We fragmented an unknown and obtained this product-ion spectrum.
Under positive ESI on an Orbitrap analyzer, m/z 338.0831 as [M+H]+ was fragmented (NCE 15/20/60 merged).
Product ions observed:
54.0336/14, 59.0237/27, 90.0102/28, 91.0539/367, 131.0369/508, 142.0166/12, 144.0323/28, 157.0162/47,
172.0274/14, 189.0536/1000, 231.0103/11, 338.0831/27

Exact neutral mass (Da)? 337.0764
Report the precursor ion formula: C14H17ClN5OS+
Dominant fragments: 189.0536 C6H10ClN4O+, 157.0162 C6H6ClN2O+, 131.0369 C5H8ClN2+, 91.0539 C7H7+
The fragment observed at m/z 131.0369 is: C5H8ClN2+
Neutral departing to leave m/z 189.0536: C8H7NS
Diagnostic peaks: 91.0539 = benzyl/tropylium
Formula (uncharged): C14H16ClN5OS
Compute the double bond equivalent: 9
What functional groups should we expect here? amide, benzene ring, pyrazole, aryl chloride
Proposed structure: Cc1nn(C)c(C(=O)NNC(=S)NCc2ccccc2)c1Cl
